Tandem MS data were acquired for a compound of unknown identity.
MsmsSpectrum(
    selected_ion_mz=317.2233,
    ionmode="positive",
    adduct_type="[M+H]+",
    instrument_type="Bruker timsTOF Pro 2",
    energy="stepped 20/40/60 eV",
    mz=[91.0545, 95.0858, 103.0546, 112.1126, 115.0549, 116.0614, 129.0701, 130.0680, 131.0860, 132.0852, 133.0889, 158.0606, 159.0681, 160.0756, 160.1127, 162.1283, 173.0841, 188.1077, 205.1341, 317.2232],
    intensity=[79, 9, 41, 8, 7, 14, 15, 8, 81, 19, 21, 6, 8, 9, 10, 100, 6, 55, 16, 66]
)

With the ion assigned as [M+H]+, the free molecule has mass 317.2233 - 1.0073 = 316.2160.
Tolerance 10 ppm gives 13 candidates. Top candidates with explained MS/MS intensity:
C12H28N8S +0.8 ppm, 46%
C19H28N2O2 +3.0 ppm, 92%
C12H25FN8O +7.9 ppm, 45%
C14H26F2N6 -8.5 ppm, 42%
C24H28 -9.7 ppm, 45%
Final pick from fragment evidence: C19H28N2O2, at +3.0 ppm, RDBE 7.
Given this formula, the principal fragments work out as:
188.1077 C12H14NO+, loss of C7H15NO
162.1283 C11H16N+, loss of C8H13NO2
131.0860 C10H11+, loss of C9H18N2O2
103.0546 C8H7+, loss of C11H22N2O2
91.0545 C7H7+, loss of C12H22N2O2
Candidate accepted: CN(CC1(c2ccccc2)CC1)C(=O)NC1CCCC1CCO, C19H28N2O2.
